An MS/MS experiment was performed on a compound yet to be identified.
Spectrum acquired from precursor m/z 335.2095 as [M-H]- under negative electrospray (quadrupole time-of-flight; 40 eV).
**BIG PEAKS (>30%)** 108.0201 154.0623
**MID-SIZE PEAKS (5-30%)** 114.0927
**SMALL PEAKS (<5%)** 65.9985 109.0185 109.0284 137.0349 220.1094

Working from [M-H]-: M = 335.2095 + 1.0073 = 336.2168 Da.
Formula: C17H28N4O3, +1.9 ppm, RDBE 6 (one of 19 candidates at 10 ppm).
Sub-formulas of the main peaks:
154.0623 C6H8N3O2-, loss of C11H19NO
114.0927 C6H12NO-, loss of C11H15N3O2
108.0201 C4H2N3O-, loss of C13H25NO2
For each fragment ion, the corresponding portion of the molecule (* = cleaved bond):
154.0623 *n1ncc(C(=O)OCC)c1N
114.0927 *N(*)C(=O)CCC(C)C
108.0201 *C(=O)c1cnn(*)c1N
Everything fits C1CN(C(=O)CCC(C)C)CCC1n1ncc(C(=O)OCC)c1N, a C17H28N4O3 molecule.
